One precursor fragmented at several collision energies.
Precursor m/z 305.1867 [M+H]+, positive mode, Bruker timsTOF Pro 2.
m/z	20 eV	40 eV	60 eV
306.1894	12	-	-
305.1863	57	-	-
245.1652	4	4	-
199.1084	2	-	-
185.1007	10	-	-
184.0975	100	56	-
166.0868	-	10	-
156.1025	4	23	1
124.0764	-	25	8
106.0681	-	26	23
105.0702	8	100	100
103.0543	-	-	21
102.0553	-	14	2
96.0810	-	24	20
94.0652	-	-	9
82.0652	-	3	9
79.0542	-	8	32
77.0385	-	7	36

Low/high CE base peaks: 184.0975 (C9H14NO3+) / 105.0702 (C8H9+).
Fragment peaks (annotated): 184.0975 C9H14NO3+; 156.1025 C8H14NO2+; 124.0764 C7H10NO+; 105.0702 C8H9+; 103.0543 C8H7+; 102.0553 C4H8NO2+; 96.0810 C6H10N+; 79.0542 C6H7+
Top-ranked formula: C17H24N2O3
Substance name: methyl 2-(4-{[(4-methylphenyl)methyl]carbamoyl}piperidin-1-yl)acetate
Q: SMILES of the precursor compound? COC(=O)CN1CCC(C(=O)NCc2ccc(C)cc2)CC1
